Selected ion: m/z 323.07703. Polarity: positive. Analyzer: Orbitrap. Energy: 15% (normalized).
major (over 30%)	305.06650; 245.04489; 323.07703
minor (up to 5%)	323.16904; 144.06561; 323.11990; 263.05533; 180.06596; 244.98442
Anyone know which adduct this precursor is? [M+H]+
What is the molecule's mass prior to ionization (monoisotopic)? 322.0689
Suggest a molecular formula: C15H14O8
Structure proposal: COC(=O)c1c(O)c(O)cc2oc3c(c(=O)c12)COC(C)(O)C3
